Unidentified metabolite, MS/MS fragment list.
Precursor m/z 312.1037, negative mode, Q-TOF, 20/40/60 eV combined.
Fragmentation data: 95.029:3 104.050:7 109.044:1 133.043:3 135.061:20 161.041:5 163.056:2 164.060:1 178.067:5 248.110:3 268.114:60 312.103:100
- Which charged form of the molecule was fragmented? [M-H]-
- Monoisotopic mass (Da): 313.1114
- Determine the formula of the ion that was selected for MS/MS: C18H15FNO3-
- Determine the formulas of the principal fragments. 268.114 C17H15FNO-; 178.067 C10H9FNO-; 161.041 C10H6FO-; 135.061 C9H8F-; 104.050 C7H6N-
- Ion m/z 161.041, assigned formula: C10H6FO-
- So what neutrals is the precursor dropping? CO2 (carbon dioxide) to 268.114
- Empirical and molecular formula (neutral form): C18H16FNO3
- Degree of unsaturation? 11
- Anyone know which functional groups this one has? carboxylic acid; amide; benzene ring; aryl fluoride
- What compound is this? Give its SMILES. O=C(O)c1cccc(CNC(=O)C2CC2c2ccc(F)cc2)c1
- Annotated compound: 3-({[2-(4-fluorophenyl)cyclopropyl]formamido}methyl)benzoic acid
